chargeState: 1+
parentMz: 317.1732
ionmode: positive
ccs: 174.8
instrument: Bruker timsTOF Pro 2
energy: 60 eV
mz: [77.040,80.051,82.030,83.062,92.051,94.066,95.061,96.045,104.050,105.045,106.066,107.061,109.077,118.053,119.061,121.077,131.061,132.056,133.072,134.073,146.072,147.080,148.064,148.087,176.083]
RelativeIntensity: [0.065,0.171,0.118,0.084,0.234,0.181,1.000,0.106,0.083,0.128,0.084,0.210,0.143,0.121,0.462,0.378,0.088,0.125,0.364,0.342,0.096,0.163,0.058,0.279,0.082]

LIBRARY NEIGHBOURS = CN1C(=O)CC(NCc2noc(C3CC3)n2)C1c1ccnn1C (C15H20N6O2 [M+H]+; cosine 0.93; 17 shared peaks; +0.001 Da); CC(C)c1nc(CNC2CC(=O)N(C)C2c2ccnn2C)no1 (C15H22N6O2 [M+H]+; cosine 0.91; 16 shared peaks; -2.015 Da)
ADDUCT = [M+H]+
CANDIDATE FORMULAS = C14H25ClN4O2 (-2.2 ppm), C15H20N6O2 (+3.6 ppm), C17H26F2OS (-4.2 ppm), C11H26ClFN4O3 (-5.8 ppm); 30 CHNOPSFCl formulas within 10 ppm
FORMULA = C15H20N6O2
PRECURSOR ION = C15H21N6O2+
FRAGMENTS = 148.087 C8H10N3+, 134.073 C7H8N3+, 121.077 C7H9N2+, 119.061 C7H7N2+, 95.061 C5H7N2+
SMILES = CN1C(=O)CC(NCc2nc(C3CC3)no2)C1c1ccnn1C
